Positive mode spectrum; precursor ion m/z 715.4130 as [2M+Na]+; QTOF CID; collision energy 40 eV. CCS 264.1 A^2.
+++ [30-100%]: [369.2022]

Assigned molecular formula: C17H26N6O2
